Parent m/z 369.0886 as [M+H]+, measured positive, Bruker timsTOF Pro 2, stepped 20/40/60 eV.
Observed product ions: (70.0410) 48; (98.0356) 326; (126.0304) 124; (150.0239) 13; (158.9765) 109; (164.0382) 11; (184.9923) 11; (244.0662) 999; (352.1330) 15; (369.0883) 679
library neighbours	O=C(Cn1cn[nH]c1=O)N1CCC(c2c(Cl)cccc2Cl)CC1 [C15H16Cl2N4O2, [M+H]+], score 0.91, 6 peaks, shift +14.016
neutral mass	368.0807
formula	C16H18Cl2N4O2
rdbe	9
smiles	O=C(Cn1cn[nH]c1=O)N1CCC(Cc2cc(Cl)ccc2Cl)CC1
